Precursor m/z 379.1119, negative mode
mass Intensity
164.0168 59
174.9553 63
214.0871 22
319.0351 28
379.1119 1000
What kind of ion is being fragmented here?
[M-H]-
exact_mass_neutral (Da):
380.1195
Top-ranked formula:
C21H20N2O3S
Which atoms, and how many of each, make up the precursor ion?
C21H19N2O3S-
Candidate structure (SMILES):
Cc1ccccc1C(=O)Nc1sc2c(c1C(=O)NCc1ccco1)CCC2
Which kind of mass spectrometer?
Orbitrap ID-X
Energy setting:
NCE 20
